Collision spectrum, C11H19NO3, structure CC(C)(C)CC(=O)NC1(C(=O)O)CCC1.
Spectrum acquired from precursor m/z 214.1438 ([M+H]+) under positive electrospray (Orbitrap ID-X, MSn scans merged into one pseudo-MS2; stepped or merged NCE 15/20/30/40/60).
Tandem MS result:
Peak m/z: 41.0385 42.0338 43.0541 53.0385 56.0494 57.0697 70.0649 71.0853 90.0337 98.0599 99.0802 116.0704 146.0236
Relative intensity: 6 23 4 9 5 73 79 23 13 6 43 100 13
